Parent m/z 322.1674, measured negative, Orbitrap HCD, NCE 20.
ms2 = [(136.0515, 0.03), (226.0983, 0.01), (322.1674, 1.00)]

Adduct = [M-H]-
Precursor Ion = C18H20N5O-
Formula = C18H21N5O
Groups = amide, benzene ring, pyrazole
Smiles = Cc1cc(C)n(Cc2cccc(C(=O)Nc3c(C)n[nH]c3C)c2)n1
